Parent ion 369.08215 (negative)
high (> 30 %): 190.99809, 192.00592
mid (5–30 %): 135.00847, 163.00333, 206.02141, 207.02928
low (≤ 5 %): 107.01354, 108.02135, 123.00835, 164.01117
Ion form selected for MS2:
[M-H]-
So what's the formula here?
C16H18O10
Assigned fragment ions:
207.02928 C10H7O5-, 206.02141 C10H6O5-, 192.00592 C9H4O5-, 190.99809 C9H3O5-, 163.00333 C8H3O4-, 108.02135 C6H4O2-, 107.01354 C6H3O2-
What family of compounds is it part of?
Coumarins and derivatives / Coumarin glycosides
Assigned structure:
COc1cc2ccc(=O)oc2c(OC2OC(CO)C(O)C(O)C2O)c1O
Compound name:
Fraxin
Has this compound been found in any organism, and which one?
Fraxinus ornus, Fraxinus longicuspis and others
MS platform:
Orbitrap ID-X
Collision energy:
60% (normalized)
